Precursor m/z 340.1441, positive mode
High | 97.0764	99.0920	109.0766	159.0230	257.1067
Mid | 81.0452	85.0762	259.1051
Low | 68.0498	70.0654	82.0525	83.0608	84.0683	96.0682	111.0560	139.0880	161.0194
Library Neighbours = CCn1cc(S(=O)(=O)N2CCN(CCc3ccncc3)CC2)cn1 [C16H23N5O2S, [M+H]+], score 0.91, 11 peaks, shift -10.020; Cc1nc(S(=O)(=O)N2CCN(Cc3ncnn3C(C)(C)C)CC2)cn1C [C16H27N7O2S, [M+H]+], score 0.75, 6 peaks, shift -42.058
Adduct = [M+H]+
Candidate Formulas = C14H21N5O3S (+0.9 ppm), C12H26N3O4PS (-4.0 ppm), C13H26ClN3O3S (-4.5 ppm), C11H25N5O3S2 (-9.0 ppm), C18H23ClFNO2 (-9.8 ppm); 50 CHNOPSFCl formulas within 10 ppm
Formula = C14H21N5O3S
Smiles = C#CCNC(=O)CN1CCN(S(=O)(=O)c2cnn(CC)c2)CC1
Instrument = Bruker timsTOF Pro 2
Collision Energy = 40 eV
Ccs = 186.6
